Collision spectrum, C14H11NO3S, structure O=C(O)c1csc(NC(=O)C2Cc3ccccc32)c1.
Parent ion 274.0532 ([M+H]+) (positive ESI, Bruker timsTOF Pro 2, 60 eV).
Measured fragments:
**BIG PEAKS, > 30 %** 103.0548 [C8H7+] 77.0392 [C6H5+]
**MID-SIZE PEAKS, 5–30 %** 115.0549 [C9H7+] 167.0740 91.0549 [C7H7+] 139.0548 153.9956 [C6H4NO2S+] 123.9861 [C5H2NOS+] 80.0137
**SMALL PEAKS, ≤ 5 %** 141.0697 152.0629 107.9906 [C5H2NS+] 131.0500 [C9H7O+] 128.0619 127.0550 105.0707 [C8H9+] 102.0472 [C8H6+] 135.9841 [C6H2NOS+] 108.9747 [C5HOS+] 95.9910 [C4H2NS+]
CCS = 165.5
